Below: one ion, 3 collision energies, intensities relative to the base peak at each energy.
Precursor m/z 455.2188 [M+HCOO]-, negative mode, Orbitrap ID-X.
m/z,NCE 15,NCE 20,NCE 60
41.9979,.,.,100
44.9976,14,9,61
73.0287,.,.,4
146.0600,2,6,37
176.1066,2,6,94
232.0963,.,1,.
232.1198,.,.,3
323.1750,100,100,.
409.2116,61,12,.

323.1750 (C20H23N2O2-) rules the low-energy spectrum, and 41.9979 (CNO-) rules the high-energy one.
Give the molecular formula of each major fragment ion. 409.2116 C24H29N2O4-; 323.1750 C20H23N2O2-; 44.9976 CHO2-; 41.9979 CNO-. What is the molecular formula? C24H30N2O4. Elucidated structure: COC(=O)CCNC(=O)C(Cc1ccccc1)NC(=O)c1ccc(C(C)(C)C)cc1.
